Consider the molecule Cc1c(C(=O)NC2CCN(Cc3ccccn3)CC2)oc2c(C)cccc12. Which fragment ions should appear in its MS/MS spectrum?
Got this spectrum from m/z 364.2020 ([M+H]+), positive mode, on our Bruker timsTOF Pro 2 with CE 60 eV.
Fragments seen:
{"mz_values": [173.0607, 92.0502, 121.0768, 115.0550, 117.0705, 144.0818, 117.0580, 91.0545, 94.0648, 83.0736, 131.0696, 118.0668], "intensity_values": [100, 63, 27, 18, 17, 9, 9, 8, 6, 6, 6, 5], "ion": ["C11H9O2+", "C6H6N+", "C7H9N2+", "C9H7+", "C9H9+", "C10H10N+", "C8H7N+", "", "C6H8N+", "C5H9N+", "", "C8H8N+"]}
Ion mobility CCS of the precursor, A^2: 194.8
